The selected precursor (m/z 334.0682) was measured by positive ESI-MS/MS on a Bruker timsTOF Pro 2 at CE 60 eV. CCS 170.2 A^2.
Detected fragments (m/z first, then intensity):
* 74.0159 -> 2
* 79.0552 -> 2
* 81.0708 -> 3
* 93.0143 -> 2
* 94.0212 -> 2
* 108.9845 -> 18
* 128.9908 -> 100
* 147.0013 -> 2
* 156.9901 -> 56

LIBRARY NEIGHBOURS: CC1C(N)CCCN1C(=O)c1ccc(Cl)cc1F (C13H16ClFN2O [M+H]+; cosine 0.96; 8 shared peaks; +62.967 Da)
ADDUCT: [M+H]+
NEUTRAL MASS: 333.0602
FORMULA: C14H17ClFNO3S
PRECURSOR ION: C14H18ClFNO3S+
FRAGMENTS: 128.9908 C6H3ClF+
SMILES: CS(=O)(=O)C1CCCCC1NC(=O)c1ccc(Cl)c(F)c1
